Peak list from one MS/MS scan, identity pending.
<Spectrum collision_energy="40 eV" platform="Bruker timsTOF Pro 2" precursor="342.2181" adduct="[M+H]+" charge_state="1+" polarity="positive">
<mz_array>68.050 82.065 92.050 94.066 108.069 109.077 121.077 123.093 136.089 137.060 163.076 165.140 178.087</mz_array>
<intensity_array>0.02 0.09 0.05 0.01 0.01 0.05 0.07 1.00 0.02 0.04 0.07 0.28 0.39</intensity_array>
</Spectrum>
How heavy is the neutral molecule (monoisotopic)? 341.2103. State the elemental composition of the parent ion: C20H28N3O2+. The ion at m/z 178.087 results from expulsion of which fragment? C10H16N2. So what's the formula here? C20H27N3O2. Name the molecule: 5-({[1-(2,3-dihydro-1,4-benzodioxin-6-yl)ethyl]amino}methyl)-N-methyl-N-(propan-2-yl)pyridin-2-amine. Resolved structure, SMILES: CC(NCc1ccc(N(C)C(C)C)nc1)c1ccc2c(c1)OCCO2.
